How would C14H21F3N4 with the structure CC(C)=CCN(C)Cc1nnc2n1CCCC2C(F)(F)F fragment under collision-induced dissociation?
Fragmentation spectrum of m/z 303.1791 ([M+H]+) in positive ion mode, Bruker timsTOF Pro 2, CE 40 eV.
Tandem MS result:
Peak m/z   rel_int    ion
204.075    0.023      C8H9F3N3+
192.075    1.000      C7H9F3N3+
172.068    0.046      C7H8F2N3+
152.062    0.047      C7H7FN3+
132.056    0.054      C7H6N3+
112.112    0.085      C7H14N+
69.070     0.137      C5H9+
CCS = 166.9
